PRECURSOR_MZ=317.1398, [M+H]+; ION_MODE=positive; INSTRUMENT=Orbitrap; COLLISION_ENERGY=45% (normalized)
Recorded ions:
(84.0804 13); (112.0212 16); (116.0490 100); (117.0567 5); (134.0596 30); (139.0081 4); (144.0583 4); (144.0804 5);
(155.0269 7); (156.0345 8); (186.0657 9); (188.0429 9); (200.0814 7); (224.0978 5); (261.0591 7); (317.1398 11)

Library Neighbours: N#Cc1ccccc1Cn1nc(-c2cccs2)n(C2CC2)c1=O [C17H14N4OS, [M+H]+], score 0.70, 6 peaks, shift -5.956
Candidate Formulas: C19H16N4O (+0.4 ppm), C8H21FN6O4S (-1.2 ppm), C11H26ClN2O4P (+2.1 ppm), C8H19ClF2N8O (-4.2 ppm); 24 CHNOPSFCl formulas within 5 ppm
Formula: C19H16N4O
Smiles: N#Cc1ccccc1Cn1nc(C2CC2)n(-c2ccccc2)c1=O
